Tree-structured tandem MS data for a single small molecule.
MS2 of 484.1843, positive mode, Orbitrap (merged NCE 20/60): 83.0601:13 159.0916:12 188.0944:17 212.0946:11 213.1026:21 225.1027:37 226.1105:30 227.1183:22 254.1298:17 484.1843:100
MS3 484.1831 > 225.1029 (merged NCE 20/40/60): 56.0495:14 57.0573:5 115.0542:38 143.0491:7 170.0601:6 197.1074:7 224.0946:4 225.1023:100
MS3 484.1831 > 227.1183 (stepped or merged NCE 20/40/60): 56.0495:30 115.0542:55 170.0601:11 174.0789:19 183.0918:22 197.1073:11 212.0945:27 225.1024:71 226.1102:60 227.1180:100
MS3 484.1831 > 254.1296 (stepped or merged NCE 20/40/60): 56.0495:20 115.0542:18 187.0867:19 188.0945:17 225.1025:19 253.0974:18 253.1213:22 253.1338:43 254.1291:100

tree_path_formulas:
C26H25F3N3O3+ -(C12H10F3NO2)-> C14H15N2O+
Question: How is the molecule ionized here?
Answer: [M+H]+
Question: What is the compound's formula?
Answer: C26H24F3N3O3
Question: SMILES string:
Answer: n1cn(-c2ccc(C=C3CCC4COCC(c5cc(F)c(F)c(F)c5)N4C3=O)cc2OC)cc1C
Question: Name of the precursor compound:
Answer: gamma-Secretase Modulators
